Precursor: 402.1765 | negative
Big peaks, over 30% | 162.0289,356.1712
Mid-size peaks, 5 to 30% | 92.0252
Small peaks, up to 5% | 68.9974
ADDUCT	[M+HCOO]-
CANDIDATE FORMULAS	C13H23F4N5O2 (-1.4 ppm), C16H22F3N5O (+1.8 ppm), C11H25F2N7O2S (+6.8 ppm), C13H31N3O4S2 (+7.6 ppm), C18H25F2NO4 (+8.8 ppm); 46 CHNOPSFCl formulas within 10 ppm
FORMULA	C16H22F3N5O
FRAGMENTS	356.1712 C16H21F3N5O-, 162.0289 C5H3F3N3-, 92.0252 C4H2N3-
NAME	(1R,2S)-2-(piperidin-4-yl)-N-(2-{[4-(trifluoromethyl)pyrimidin-2-yl]amino}ethyl)cyclopropane-1-carboxamide
SMILES	O=C(NCCNc1nccc(C(F)(F)F)n1)C1CC1C1CCNCC1
INSTRUMENT	Bruker timsTOF Pro 2
COLLISION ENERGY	20/40/60 eV combined
CCS	195.5
